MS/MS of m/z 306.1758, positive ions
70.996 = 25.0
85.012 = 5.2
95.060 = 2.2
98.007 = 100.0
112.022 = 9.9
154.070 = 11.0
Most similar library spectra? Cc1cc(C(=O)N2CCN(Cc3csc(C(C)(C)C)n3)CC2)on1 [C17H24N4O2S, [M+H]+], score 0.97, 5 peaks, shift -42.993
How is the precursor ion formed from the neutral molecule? [M+H]+
Mass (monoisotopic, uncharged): 305.1674
Candidate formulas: C15H23N5S (+3.6 ppm), C12H27N5S2 (-7.4 ppm), C14H27NO4S (+8.0 ppm), C12H19N9O (-9.0 ppm), C14H22F3N3O (-9.7 ppm); 17 CHNOPSFCl formulas within 10 ppm
Composition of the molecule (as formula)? C15H23N5S
Functional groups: secondary amine; piperidine; thiazole
Proposed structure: CC(C)(C)c1nc(Cn2cc(C3CCNCC3)nn2)cs1
Compound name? 4-{1-[(2-tert-butyl-1,3-thiazol-4-yl)methyl]-1H-1,2,3-triazol-4-yl}piperidine
Instrument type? Bruker timsTOF Pro 2
CE: 60 eV
Collision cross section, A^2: 182.1
